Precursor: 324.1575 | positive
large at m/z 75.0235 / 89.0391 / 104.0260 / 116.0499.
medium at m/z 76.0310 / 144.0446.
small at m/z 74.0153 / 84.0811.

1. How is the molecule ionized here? [M+H]+
2. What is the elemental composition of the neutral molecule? C16H17N7O
3. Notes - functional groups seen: amide; benzene ring; piperidine
4. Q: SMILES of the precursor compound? O=C(c1ccc(-n2ccnn2)cc1)N1CCCCC1c1nnc[nH]1
5. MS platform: Bruker timsTOF Pro 2
6. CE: 60 eV
7. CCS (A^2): 180.5
